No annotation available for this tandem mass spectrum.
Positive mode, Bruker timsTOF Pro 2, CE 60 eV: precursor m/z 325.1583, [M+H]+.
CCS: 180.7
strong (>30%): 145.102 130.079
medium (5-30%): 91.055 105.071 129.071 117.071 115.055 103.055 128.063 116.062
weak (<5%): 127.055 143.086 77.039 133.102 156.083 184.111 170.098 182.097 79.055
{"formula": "C16H24N2O3S", "groups": "amide; sulfonamide; benzene ring", "smiles": "CC(C)c1ccc(C2(C(=O)NCCS(N)(=O)=O)CCC2)cc1"}
